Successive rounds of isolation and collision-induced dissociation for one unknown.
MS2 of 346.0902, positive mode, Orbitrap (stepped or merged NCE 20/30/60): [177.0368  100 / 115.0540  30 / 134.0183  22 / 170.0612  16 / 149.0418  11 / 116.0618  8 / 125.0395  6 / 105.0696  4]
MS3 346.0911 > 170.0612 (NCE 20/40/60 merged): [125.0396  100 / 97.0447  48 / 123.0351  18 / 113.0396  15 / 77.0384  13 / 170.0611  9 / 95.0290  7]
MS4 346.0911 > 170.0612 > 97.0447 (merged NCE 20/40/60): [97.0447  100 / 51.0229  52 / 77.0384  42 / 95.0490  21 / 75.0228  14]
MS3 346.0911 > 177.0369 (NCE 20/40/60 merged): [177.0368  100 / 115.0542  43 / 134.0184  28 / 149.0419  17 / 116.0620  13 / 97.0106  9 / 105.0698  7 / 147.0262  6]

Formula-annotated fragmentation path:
C18H17FNO3S+ -(C10H8OS)-> C8H9FNO2+ -(C2H3NO2)-> C6H6F+
C18H17FNO3S+ -(C8H8FNO2)-> C10H9OS+
ADDUCT	[M+H]+
FORMULA	C18H16FNO3S
SMILES	O=C(COc1ccccc1F)NCCc1ccc(-c2ccoc2)s1
